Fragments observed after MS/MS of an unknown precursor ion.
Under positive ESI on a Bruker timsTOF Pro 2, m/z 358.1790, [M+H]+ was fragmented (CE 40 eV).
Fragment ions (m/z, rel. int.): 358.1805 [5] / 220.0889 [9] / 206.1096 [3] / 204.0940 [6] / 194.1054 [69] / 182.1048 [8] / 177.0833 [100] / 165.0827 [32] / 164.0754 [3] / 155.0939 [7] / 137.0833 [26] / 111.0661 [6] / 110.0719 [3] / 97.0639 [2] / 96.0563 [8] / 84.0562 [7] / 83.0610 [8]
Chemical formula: C17H20FN7O. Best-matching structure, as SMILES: Cc1nnc2n1CC(C(=O)NCCc1nc3c(F)cccc3n1C)NC2.
